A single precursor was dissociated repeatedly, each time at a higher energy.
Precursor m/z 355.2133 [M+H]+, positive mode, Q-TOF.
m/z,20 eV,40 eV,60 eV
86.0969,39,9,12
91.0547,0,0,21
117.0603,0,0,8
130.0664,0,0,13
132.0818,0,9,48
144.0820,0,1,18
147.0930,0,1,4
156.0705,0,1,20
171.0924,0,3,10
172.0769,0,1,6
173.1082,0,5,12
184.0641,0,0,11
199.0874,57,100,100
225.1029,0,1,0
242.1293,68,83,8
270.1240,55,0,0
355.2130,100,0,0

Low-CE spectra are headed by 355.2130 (C20H27N4O2+); high-CE spectra are headed by 199.0874 (C12H11N2O+).
FORMULA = C20H26N4O2
SMILES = O=C(C(C)NC(=O)c1cnn(-c2ccccc2C)c1C)N1CCCCC1
